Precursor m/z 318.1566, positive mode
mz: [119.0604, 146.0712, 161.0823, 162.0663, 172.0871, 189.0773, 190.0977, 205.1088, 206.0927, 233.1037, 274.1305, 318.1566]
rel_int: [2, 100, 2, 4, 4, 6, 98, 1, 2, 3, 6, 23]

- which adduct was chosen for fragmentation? [M+H]+
- neutral_monoisotopic_mass: 317.1488
- Formula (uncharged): C15H19N5O3
- Report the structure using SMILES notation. CC(C)NC(=O)c1nc(-c2ccnc(N3CCOCC3)c2)no1
- Molecule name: 3-[2-(MORPHOLIN-4-YL)PYRIDIN-4-YL]-N-(PROPAN-2-YL)-1,2,4-OXADIAZOLE-5-CARBOXAMIDE
- Instrument: Orbitrap ID-X
- CE: NCE 45
